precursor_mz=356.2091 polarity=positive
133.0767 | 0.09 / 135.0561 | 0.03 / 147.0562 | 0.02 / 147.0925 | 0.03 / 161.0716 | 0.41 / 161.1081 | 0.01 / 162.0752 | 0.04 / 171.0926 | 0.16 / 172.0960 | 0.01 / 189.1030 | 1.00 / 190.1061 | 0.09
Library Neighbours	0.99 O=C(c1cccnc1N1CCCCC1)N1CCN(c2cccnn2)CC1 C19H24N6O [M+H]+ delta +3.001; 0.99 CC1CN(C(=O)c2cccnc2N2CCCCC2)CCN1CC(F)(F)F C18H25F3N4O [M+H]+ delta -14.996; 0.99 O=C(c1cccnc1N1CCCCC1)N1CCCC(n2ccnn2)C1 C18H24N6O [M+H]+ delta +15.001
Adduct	[M+H]+
Formula	C19H25N5O2
Fragments	189.1030 C11H13N2O+, 171.0926 C11H11N2+, 161.0716 C9H9N2O+
Groups	amide, alcohol, pyridine, piperidine, pyrazole
Smiles	n1cc(C)cn1C1C(O)CC1NC(=O)c1cccnc1N1CCCCC1
Instrument	Bruker timsTOF Pro 2
Collision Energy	40 eV
